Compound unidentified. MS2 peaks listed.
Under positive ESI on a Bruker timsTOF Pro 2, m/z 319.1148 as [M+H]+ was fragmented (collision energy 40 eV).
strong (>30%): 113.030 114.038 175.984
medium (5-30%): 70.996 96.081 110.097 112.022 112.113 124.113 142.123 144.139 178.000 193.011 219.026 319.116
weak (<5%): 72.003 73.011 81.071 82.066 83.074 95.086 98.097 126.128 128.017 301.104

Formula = C13H22N2O3S2
Smiles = Cc1nc(C)c(S(=O)(=O)N2CCCC(CCO)CC2)s1
